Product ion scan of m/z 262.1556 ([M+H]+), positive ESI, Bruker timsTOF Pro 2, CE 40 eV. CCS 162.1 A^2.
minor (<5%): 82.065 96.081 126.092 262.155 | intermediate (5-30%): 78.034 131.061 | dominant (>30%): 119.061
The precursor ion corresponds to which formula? C14H20N3O2+. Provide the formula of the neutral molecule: C14H19N3O2. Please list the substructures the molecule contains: alcohol, secondary amine, pyridine, imidazole. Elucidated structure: OC1(CNCc2cnc3ccccn23)CCOCC1. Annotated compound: 4-{[({imidazo[1,2-a]pyridin-3-yl}methyl)amino]methyl}oxan-4-ol.
